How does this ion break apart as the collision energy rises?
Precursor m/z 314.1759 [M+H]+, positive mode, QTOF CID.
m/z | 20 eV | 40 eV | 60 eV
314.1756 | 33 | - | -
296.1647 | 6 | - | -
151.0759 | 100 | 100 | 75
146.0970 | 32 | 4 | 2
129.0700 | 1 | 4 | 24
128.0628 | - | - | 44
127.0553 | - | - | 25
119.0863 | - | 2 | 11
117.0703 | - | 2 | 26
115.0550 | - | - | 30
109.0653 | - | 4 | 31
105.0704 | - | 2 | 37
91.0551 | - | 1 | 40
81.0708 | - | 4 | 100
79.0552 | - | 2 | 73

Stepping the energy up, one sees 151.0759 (C9H11O2+) lose its lead to 81.0708 (C6H9+).
Annotate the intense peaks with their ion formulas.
151.0759 C9H11O2+, 146.0970 C10H12N+, 129.0700 C10H9+, 128.0628 C10H8+, 127.0553 C10H7+, 119.0863 C9H11+, 117.0703 C9H9+, 115.0550 C9H7+
Predicted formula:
C19H23NO3
Best-matching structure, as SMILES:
Cc1oc(C(C)C)cc1C(=O)N1CCc2ccccc2C1CO
